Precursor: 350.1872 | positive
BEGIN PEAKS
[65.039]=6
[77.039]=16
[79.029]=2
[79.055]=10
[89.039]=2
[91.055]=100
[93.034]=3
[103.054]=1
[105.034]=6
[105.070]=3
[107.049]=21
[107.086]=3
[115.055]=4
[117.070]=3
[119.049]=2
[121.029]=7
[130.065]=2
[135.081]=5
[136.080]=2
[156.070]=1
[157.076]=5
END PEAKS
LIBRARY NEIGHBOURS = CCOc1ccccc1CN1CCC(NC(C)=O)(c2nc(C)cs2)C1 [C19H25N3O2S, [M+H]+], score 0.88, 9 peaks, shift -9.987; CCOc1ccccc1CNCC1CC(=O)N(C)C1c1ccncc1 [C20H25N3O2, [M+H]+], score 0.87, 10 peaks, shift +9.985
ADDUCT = [M+H]+
FORMULA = C21H23N3O2
FRAGMENTS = 157.076 C10H9N2+; 135.081 C9H11O+; 107.049 C7H7O+; 105.034 C7H5O+; 91.055 C7H7+; 79.055 C6H7+; 77.039 C6H5+; 65.039 C5H5+
SMILES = c1cc(Cn2cccn2)ccc1C(=O)N(C)Cc1ccccc1OCC
INSTRUMENT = Bruker timsTOF Pro 2
COLLISION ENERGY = 60 eV
CCS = 190.0
